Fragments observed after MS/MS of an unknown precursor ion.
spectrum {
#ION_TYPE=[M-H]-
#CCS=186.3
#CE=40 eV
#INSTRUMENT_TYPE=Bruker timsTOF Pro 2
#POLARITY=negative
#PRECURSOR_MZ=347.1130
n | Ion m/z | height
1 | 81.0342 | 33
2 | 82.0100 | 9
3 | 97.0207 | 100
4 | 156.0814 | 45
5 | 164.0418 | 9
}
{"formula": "C17H15F3N4O", "groups": "urea, benzene ring, pyrazole, trifluoromethyl", "smiles": "c1ccc2ccc(CNC(=O)Nc3cnn(CC(F)(F)F)c3)cc2c1"}
